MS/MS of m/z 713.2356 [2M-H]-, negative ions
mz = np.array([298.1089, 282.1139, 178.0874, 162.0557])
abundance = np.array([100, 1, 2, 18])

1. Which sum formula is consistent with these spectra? C19H19NO6
2. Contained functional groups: carboxylic acid, amide, methoxy, benzene ring
3. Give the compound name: 2-[4-(8-methoxy-2,3,4,5-tetrahydro-1,4-benzoxazepine-4-carbonyl)phenoxy]acetic acid
4. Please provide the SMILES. COc1ccc2c(c1)OCCN(C(=O)c1ccc(OCC(=O)O)cc1)C2
5. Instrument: Bruker timsTOF Pro 2
6. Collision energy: 60 eV
7. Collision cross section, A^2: 250.9
